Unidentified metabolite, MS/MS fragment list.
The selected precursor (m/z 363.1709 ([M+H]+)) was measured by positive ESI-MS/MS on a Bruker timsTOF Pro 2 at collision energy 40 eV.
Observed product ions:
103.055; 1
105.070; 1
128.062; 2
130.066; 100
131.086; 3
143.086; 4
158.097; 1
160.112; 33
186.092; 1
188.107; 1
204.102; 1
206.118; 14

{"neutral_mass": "362.1630", "fragments": "206.118 C12H16NO2+; 160.112 C11H14N+; 143.086 C11H11+; 130.066 C9H8N+", "formula": "C22H22N2O3", "rdbe": "13", "smiles": "C1CN(C(=O)Cc2c[nH]c3ccccc23)CCC1(C(=O)O)c1ccccc1"}
